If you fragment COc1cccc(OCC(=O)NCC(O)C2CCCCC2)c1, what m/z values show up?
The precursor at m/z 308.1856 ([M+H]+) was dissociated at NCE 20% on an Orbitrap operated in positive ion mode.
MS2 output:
109.1012(29);125.0597(11);126.1277(12);137.0598(17);165.0547(36);182.0813(71);194.0812(40);290.1752(100)
